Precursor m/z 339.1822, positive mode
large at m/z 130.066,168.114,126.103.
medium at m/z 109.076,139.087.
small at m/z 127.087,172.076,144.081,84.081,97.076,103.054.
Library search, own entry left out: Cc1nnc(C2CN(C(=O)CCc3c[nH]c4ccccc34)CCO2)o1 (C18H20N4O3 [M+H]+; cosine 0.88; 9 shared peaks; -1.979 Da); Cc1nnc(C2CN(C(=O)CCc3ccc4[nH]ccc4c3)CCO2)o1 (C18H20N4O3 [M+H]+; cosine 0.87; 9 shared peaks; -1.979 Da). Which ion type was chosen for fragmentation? [M+H]+. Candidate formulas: C11H24ClFN8O (+1.1 ppm), C19H22N4O2 (+1.9 ppm), C13H24F2N4O4 (-4.8 ppm), C14H28FN2O4P (-6.4 ppm); 39 CHNOPSFCl formulas within 10 ppm. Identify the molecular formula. C19H22N4O2. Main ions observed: 168.114 C8H14N3O+, 139.087 C7H11N2O+, 130.066 C9H8N+, 127.087 C6H11N2O+, 126.103 C6H12N3+, 109.076 C6H9N2+. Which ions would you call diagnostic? 130.066 = indolylmethyl (quinolinium), 84.081 = tetrahydropyridinium (piperidine type). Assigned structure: Cc1nc(C2CCCN(C(=O)CCc3c[nH]c4ccccc34)C2)no1. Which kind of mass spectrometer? Bruker timsTOF Pro 2. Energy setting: 40 eV. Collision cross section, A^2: 180.1.
